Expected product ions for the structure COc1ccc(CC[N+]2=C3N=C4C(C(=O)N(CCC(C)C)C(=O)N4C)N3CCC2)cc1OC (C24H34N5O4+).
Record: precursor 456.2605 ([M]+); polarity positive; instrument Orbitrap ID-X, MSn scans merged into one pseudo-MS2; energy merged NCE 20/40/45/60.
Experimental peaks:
strong (>30%): 165.0911 150.0676 135.0440 134.0726
medium (5-30%): 315.1818 121.0648 119.0491 107.0491 105.0699 103.0542 95.0491 91.0542 79.0542 77.0385 65.0385 51.0229
